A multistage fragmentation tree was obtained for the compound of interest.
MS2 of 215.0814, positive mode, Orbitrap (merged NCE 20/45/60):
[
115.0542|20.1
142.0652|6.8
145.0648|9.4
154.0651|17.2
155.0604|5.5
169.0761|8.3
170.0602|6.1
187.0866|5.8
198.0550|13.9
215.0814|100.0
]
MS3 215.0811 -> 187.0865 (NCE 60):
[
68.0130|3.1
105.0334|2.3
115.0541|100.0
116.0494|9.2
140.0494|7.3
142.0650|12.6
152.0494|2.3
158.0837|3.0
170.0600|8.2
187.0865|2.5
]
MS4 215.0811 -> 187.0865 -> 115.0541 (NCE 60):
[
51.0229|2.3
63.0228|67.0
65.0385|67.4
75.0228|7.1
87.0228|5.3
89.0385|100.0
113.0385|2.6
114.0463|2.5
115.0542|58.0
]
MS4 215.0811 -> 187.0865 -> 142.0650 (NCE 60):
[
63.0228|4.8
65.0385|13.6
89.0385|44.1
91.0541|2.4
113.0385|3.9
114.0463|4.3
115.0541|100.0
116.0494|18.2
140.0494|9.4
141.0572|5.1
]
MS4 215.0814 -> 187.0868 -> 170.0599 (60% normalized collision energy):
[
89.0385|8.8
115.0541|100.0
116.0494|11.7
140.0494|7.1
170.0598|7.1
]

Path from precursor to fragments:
C12H11N2O2+ -(CO)-> C11H11N2O+ -(CH3NO)-> C10H8N+
C12H11N2O2+ -(CO)-> C11H11N2O+ -(H3N)-> C11H8NO+
ADDUCT	[M+H]+
FORMULA	C12H10N2O2
NAME	6-amino-5-phenylpyridine-3-carboxylic acid
SMILES	Nc1ncc(C(=O)O)cc1-c1ccccc1
